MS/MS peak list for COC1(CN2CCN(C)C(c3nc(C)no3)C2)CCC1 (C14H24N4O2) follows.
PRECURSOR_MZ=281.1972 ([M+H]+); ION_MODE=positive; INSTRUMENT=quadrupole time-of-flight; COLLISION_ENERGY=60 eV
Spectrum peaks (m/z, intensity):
(82.0528 0.06) C4H6N2+,(82.0649 0.05) C5H8N+,(83.0610 0.28) C4H7N2+,(94.0655 0.25) C6H8N+,(97.0764 0.57) C5H9N2+,(98.0844 1.00) C5H10N2+,(106.0655 0.06) C7H8N+,(120.0812 0.06) C8H10N+
CCS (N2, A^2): 162.3
